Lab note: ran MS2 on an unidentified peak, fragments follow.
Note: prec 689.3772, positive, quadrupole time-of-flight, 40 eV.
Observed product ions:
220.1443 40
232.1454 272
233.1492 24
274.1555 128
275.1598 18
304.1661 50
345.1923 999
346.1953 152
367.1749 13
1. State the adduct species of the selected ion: [2M+H]+
2. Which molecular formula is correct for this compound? C18H24N4O3
3. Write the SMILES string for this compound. CC(=O)N1CC(C(=O)N2CC3CCCC3(c3nnc(C4CC4)o3)C2)C1
